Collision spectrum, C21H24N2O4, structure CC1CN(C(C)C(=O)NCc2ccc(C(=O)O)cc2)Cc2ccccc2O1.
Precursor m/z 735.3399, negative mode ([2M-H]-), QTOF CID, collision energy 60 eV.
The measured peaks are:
-----
(104.0498, 5) (C7H6N-)
(132.0446, 6) (C8H6NO-)
(190.1229, 6) (C12H16NO-)
(217.1340, 100) (C13H17N2O-)
-----
Collision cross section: 268.4
